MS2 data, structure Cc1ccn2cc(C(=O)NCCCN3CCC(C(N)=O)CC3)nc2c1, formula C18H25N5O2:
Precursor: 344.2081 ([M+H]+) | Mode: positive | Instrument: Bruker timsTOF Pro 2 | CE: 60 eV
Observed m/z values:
(77.039 27) [C6H5+],(104.050 51) [C7H6N+],(131.061 188) [C8H7N2+],(158.072 147) [C9H8N3+],(159.056 999) [C9H7N2O+],(188.082 23) [C10H10N3O+].
